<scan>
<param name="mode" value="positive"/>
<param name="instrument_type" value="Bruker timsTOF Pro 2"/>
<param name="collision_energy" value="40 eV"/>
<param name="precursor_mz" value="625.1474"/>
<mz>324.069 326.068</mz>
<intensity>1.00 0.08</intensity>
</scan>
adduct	[2M+Na]+
neutral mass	301.0784
formula	C13H16FNO4S
rdbe	6
